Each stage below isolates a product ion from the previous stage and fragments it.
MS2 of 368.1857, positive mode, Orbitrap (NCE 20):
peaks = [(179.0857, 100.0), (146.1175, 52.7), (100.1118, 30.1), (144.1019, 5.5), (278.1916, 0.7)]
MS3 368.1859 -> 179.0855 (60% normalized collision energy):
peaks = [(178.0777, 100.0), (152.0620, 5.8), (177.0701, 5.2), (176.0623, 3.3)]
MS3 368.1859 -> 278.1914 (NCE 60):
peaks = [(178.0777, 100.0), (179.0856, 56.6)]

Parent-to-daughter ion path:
C22H26NO4+ -(C8H15NO4)-> C14H11+
C22H26NO4+ -(C2H2O4)-> C20H24N+
adduct	[M+H]+
formula	C22H25NO4
class	Amino acids, peptides, and analogues
smiles	CCC(C)C(C(=O)O)N(C)C(=O)OCC1c2ccccc2-c2ccccc21
name	Fmoc-N-Me-Ile-OH
